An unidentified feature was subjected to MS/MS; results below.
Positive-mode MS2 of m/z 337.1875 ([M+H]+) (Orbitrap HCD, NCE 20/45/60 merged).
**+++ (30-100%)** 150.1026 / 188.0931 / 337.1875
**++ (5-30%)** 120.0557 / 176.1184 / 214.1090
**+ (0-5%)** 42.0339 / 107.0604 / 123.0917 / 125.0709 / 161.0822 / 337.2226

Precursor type [M+H]+; M(neutral) = 337.1875 - 1.0073 = 336.1802 Da.
Note: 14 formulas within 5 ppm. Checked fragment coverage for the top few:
C16H24N4O4 +1.4 ppm, 48%
C17H20N8 -2.6 ppm, 97%
C10H25N8O3P +4.5 ppm, 41%
Second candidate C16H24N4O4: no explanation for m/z 188.0931. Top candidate C17H20N8: C9H10N5+.
Note: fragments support C17H20N8 best. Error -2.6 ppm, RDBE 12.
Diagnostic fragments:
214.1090 C11H12N5+, loss of C6H9N3
188.0931 C9H10N5+, loss of C8H11N3
176.1184 C10H14N3+, loss of C7H7N5
161.0822 C8H9N4+, loss of C9H12N4
150.1026 C8H12N3+, loss of C9H9N5
120.0557 C6H6N3+, loss of C11H15N5
Fragment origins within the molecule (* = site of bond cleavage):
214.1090 *CCN(CC*)c1ccc(-n2cccn2)nn1
176.1184 *CCN(CC*)c1nc(C)cc(C)n1
161.0822 *c1ccc(N2CCN(*)CC2)nn1
120.0557 *N(*)c1nc(C)cc(C)n1
Match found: C17H20N8 / n1c(C)cc(C)nc1N1CCN(c2ccc(-n3cccn3)nn2)CC1
